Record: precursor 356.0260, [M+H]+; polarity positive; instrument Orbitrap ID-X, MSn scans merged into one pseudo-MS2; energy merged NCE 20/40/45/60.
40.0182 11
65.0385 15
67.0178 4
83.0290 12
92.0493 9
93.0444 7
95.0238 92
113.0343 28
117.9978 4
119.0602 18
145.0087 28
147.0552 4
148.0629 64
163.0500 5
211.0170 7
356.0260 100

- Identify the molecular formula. C14H11ClFN3O3S
- Which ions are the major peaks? 119.0602 C7H7N2+; 92.0493 C6H6N+; 65.0385 C5H5+
- Groups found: aniline nitrogen, sulfonamide, benzene ring, furan, pyrazole, aryl fluoride, aryl chloride
- Molecule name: N-(3-CHLORO-4-FLUOROPHENYL)-2-METHYL-5-(1H-PYRAZOL-5-YL)FURAN-3-SULFONAMIDE
- What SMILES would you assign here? Cc1oc(-c2ccn[nH]2)cc1S(=O)(=O)Nc1ccc(F)c(Cl)c1
